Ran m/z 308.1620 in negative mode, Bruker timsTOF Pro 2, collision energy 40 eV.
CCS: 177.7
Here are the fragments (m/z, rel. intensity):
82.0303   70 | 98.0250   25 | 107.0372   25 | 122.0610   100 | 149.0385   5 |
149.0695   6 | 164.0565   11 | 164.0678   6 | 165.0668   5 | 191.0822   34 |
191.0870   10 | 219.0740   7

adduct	[M-H]-
formula	C15H23N3O4
smiles	Cc1onc(C2CC2)c1C(=O)NC(CO)CN1CCOCC1
